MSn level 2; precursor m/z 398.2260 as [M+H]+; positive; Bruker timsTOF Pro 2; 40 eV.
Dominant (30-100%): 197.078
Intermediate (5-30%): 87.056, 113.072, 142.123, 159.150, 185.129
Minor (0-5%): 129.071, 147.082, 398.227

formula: C20H29F2N3O3
fragments: 197.078 C11H11F2O+; 185.129 C9H17N2O2+; 87.056 C3H7N2O+
smiles: CC1(C)COCCN1CCNC(=O)NC1CCCc2cc(OC(F)F)ccc21
name: 1-[6-(difluoromethoxy)-1,2,3,4-tetrahydronaphthalen-1-yl]-3-[2-(3,3-dimethylmorpholin-4-yl)ethyl]urea
